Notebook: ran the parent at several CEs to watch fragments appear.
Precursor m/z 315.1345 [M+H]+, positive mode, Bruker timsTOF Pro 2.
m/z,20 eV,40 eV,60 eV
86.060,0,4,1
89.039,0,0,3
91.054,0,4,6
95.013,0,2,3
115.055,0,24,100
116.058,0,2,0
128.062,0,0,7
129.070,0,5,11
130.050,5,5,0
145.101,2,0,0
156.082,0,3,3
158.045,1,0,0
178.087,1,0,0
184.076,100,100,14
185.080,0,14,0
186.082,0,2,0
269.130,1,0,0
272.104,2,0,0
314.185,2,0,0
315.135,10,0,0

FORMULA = C17H18N2O4
SMILES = c1ccc(-c2ccc(C(=O)N3CCOC(C(=O)O)C3)n2C)cc1
